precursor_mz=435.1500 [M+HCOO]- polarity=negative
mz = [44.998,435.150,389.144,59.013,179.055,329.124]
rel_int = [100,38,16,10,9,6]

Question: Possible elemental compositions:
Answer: C18H25ClF2N2O3 (-1.0 ppm), C17H26O10 (-2.1 ppm), C18H28Cl2F4 (+3.5 ppm); 63 CHNOPSFCl formulas within 5 ppm
Question: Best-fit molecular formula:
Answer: C17H26O10
Question: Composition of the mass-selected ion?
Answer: C18H27O12-
Question: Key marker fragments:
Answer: 59.013 = acetate or sugar cross-ring ion
Question: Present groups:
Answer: ester; alcohol; glycoside
Question: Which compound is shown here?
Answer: reptoside
Question: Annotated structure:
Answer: CC(=O)OC1(C)CCC2(O)C=COC(OC3OC(CO)C(O)C(O)C3O)C21
Question: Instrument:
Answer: Orbitrap ID-X
Question: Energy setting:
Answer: NCE 15
